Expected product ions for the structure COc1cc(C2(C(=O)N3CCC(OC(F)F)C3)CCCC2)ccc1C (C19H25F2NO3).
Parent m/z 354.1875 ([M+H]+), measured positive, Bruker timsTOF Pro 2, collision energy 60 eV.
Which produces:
(135.0807 m/z, 100) <C9H11O+>
(105.0700 m/z, 13) <C8H9+>
(120.0573 m/z, 6) <C8H8O+>
(91.0544 m/z, 5) <C7H7+>
(148.0890 m/z, 4)
(103.0547 m/z, 4) <C8H7+>
(77.0389 m/z, 3) <C6H5+>
(79.0543 m/z, 3) <C6H7+>
